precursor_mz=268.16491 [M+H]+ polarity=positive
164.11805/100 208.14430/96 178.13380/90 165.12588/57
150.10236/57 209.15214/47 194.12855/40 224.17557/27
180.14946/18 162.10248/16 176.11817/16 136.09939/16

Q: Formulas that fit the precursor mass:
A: C8H22ClN7O (+0.7 ppm), C11H23F2N3S (-1.7 ppm), C13H21N3O3 (-2.5 ppm), C13H24ClF2N (+4.1 ppm); 5 CHNOPSFCl formulas within 5 ppm
Q: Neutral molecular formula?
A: C13H21N3O3
Q: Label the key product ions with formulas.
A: 208.14430 C11H18N3O+; 178.13380 C10H16N3+; 165.12588 C9H15N3+; 164.11805 C9H14N3+; 150.10236 C8H12N3+
Q: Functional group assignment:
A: carboxylic acid, alcohol, pyrimidine
Q: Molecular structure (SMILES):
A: OC(=O)c1nc(N(CC)CCO)cc(C(C)(C)C)n1
Q: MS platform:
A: Orbitrap ID-X
Q: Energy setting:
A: 60% (normalized)
